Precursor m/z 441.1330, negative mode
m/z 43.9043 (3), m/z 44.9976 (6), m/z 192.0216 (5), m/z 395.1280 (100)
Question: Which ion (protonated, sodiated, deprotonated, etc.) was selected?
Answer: [M+HCOO]-
Question: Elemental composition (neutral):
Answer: C21H21ClN4O2
Question: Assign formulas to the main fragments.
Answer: 395.1280 C21H20ClN4O2-, 192.0216 C10H7ClNO-
Question: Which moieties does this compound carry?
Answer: lactam; urea; benzene ring; indole; aryl chloride
Question: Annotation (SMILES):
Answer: Cc1cc2cc(CNC(=O)NC3CC(=O)N(c4ccc(Cl)cc4)C3)ccc2[nH]1
Question: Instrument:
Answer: Orbitrap ID-X
Question: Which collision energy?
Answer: NCE 15%
